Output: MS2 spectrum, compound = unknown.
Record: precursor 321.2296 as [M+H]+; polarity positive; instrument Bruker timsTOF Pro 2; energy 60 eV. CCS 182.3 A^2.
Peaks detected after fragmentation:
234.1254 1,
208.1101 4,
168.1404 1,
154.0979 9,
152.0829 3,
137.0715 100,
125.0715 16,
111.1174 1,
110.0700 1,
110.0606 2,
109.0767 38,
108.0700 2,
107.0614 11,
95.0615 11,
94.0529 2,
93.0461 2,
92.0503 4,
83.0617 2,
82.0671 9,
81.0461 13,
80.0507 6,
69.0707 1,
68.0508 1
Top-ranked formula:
C17H28N4O2
Give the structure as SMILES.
NCC(C(=O)NCc1cnc2n1CCOC2)C1CCCCCC1
